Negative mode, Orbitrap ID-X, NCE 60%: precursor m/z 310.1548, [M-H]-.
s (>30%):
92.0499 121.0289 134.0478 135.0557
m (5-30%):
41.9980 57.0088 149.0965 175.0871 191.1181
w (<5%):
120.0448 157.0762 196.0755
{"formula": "C18H21N3O2", "smiles": "CC(C)(C)N(NC(=O)Nc1ccccc1)C(=O)c1ccccc1"}
